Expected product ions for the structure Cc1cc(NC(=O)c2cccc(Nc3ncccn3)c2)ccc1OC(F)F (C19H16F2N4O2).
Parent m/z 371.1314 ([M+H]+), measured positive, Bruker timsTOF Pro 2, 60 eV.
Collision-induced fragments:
[79.029,2.3%](C4H3N2+) [92.049,7.2%](C6H6N+) [102.034,4.4%](C7H4N+) [116.049,5.5%](C8H6N+) [117.048,2.6%] [122.060,11.2%](C7H8NO+) [143.061,17.2%] [144.058,6.5%] [169.064,5.5%] [170.072,100.0%] [198.067,2.9%].
